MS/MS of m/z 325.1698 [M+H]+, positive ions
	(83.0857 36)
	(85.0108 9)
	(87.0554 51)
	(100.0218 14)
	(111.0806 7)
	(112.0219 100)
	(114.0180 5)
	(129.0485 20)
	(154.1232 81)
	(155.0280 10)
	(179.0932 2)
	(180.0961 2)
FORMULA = C15H24N4O2S
FRAGMENTS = 154.1232 C9H16NO+, 129.0485 C5H9N2S+, 112.0219 C5H6NS+, 87.0554 C3H7N2O+, 83.0857 C6H11+
SMILES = Cc1ncsc1CNC(=O)NCCNC(=O)CC1CCCC1
NAME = 2-cyclopentyl-N-[2-({[(4-methyl-1,3-thiazol-5-yl)methyl]carbamoyl}amino)ethyl]acetamide
INSTRUMENT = Bruker timsTOF Pro 2
COLLISION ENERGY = 40 eV
CCS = 181.9
